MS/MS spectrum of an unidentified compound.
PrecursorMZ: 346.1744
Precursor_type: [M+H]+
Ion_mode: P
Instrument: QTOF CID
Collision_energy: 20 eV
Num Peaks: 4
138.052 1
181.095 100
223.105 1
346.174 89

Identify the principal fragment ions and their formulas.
181.095 C7H12F3N2+
Which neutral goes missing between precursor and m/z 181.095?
C9H11NO2
Which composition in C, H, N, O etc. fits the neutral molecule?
C16H22F3N3O2
Deduced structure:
COc1ccccc1NC(=O)CCN1CCN(CC(F)(F)F)CC1
